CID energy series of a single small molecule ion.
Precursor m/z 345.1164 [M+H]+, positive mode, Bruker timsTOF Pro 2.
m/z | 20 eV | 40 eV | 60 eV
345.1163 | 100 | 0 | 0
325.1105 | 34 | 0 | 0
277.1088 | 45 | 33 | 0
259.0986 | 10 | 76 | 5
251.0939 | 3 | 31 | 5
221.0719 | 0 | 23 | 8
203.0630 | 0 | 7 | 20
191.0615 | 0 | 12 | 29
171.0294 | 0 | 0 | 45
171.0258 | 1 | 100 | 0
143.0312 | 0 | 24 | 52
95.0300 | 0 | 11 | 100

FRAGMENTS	325.1105 C17H14FN4O2+, 277.1088 C16H13N4O+, 171.0258 C8H5F2O2+, 143.0312 C7H5F2O+
FORMULA	C17H14F2N4O2
SMILES	Cn1cnc(-c2cccc(NC(=O)c3cccc(OC(F)F)c3)c2)n1
